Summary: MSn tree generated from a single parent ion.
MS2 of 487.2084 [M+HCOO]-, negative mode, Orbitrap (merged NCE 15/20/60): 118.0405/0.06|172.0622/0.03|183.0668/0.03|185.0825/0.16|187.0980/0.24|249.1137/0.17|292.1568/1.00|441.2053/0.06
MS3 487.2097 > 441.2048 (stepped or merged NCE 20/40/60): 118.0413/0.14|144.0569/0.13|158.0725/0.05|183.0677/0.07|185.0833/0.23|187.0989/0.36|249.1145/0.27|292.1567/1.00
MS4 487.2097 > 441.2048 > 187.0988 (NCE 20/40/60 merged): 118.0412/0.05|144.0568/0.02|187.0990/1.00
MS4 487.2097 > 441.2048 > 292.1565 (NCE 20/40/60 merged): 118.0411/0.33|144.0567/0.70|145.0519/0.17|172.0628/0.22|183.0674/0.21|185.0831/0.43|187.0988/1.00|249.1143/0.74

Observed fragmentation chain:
C26H27N6O4- -(CH2O2)-> C25H25N6O2- -(C15H14N2O2)-> C10H11N4-
C26H27N6O4- -(CH2O2)-> C25H25N6O2- -(C8H7NO2)-> C17H18N5-
1. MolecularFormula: C25H26N6O2
2. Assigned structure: COc1ccc(NC(=O)N2CCC3(C2)Nc2cccnc2N=C3NCc2ccccc2)cc1
